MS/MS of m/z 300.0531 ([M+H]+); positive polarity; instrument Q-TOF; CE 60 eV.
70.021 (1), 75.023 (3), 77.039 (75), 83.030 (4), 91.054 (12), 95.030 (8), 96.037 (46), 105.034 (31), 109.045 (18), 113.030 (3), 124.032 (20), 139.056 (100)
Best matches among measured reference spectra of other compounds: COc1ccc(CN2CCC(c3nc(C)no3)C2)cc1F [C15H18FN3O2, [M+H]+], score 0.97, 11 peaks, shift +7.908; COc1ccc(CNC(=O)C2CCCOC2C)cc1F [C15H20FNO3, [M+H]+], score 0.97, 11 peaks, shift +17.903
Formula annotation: C13H14FNO2S2
Proposed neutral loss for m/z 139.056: C5H7NOS2
Diagnostic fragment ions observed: 109.045 = fluorobenzyl, 91.054 = benzyl/tropylium, 77.039 = phenyl
What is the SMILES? COc1ccc(CS(=O)Cc2csc(C)n2)cc1F
